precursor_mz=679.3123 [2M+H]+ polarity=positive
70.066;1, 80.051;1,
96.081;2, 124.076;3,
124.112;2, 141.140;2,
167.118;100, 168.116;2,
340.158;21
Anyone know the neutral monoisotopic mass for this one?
339.1514
Molecular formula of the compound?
C17H23ClFN3O
Fragment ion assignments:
167.118 C9H15N2O+
Connectivity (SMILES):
CN1CCC2(CCN(C(=O)NCCc3ccc(F)cc3Cl)C2)C1
Instrument:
Bruker timsTOF Pro 2
Energy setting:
60 eV
Collision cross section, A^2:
245.4
